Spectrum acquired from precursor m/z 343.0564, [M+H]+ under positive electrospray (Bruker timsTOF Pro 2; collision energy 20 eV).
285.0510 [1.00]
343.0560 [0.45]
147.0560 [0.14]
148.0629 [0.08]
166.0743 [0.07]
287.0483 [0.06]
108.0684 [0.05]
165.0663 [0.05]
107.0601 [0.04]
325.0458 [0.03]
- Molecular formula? C14H12F2N2O4S
- In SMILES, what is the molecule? O=C(CO)Nc1cccc(NS(=O)(=O)c2ccc(F)c(F)c2)c1
